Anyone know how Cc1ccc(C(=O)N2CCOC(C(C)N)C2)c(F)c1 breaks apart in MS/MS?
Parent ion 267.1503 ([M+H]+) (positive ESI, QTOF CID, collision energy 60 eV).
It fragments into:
109.0457;1.00 C7H6F+
137.0409;0.61 C8H6FO+
83.0298;0.40
89.0391;0.05 C7H5+
Collision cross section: 158.8
